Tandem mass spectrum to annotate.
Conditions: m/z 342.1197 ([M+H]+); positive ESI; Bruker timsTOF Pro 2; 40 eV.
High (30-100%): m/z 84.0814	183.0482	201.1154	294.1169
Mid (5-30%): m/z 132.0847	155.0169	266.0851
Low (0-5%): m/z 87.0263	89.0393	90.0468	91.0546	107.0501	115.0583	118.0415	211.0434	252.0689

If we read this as [M+H]+, the neutral should be 342.1197 - 1.0073 = 341.1124 Da.
Within 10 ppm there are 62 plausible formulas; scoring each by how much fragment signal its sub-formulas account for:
C16H23NO3S2 +1.4 ppm, 100%
C17H16FN5S +4.0 ppm, 100%
C10H24N5O2PS2 +4.5 ppm, 100%
C9H20FN7O2S2 +6.0 ppm, 100%
No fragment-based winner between C16H23NO3S2 and C17H16FN5S; C16H23NO3S2 is assigned (+1.4 ppm, RDBE 6).
Interpretation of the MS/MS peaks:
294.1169 C15H20NO3S+, loss of methanethiol (CH4S)
266.0851 C13H16NO3S+, loss of C3H8S
211.0434 C10H11O3S+, loss of C6H13NS
201.1154 C13H15NO+, loss of C3H9O2S2
183.0482 C9H11O2S+, loss of C7H13NOS
155.0169 C7H7O2S+, loss of C9H17NOS
132.0847 C6H14NS+, loss of C10H10O3S
91.0546 C7H7+, loss of C9H17NO3S2; benzyl/tropylium
84.0814 C5H10N+, loss of C11H14O3S2
Structural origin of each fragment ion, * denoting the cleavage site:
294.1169 *CC1CCCN1C(=O)Cc1cccc(S(=O)(=O)CC)c1
211.0434 *C(=O)Cc1cccc(S(=O)(=O)CC)c1
201.1154 *CC1CCCN1C(=O)Cc1cccc(*)c1
183.0482 *Cc1cccc(S(=O)(=O)CC)c1
The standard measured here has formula C16H23NO3S2 and structure CCS(=O)(=O)c1cccc(CC(=O)N2CCCC2CSC)c1.
